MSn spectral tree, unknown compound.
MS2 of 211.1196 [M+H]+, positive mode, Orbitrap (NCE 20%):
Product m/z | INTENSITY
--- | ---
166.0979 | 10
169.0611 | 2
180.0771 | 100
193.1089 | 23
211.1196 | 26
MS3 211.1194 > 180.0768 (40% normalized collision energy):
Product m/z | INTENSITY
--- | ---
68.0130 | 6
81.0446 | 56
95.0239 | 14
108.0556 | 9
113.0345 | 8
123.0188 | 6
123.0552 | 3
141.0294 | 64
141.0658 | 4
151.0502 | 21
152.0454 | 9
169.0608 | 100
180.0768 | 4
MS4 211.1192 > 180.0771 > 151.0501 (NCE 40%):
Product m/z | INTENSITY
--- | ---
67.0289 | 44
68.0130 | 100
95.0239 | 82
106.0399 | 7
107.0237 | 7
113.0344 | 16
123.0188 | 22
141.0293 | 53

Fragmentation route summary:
C9H15N4O2+ -(CH5N)-> C8H10N3O2+ -(CH3N)-> C7H7N2O2+
{"formula": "C9H14N4O2", "class": "Carboxylic acids and derivatives / Carboxylic acid derivatives", "name": "Etimizol", "smiles": "CCn1cnc(C(=O)NC)c1C(=O)NC"}
